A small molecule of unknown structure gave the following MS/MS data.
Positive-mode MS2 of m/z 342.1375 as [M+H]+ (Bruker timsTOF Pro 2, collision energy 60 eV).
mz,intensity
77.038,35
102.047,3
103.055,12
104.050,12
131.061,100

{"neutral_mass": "341.1295", "precursor_ion": "C19H21ClN3O+", "fragments": "131.061 C8H7N2+; 103.055 C8H7+; 102.047 C8H6+; 77.038 C6H5+", "diagnostic_ions": "77.038 = phenyl", "formula": "C19H20ClN3O", "rdbe": "11", "groups": "alcohol, tertiary amine, benzene ring, pyrrolidine, pyrazole, aryl chloride", "smiles": "N1(Cc2ccc3cn[nH]c3c2)CC(CO)C(c2ccc(Cl)cc2)C1"}
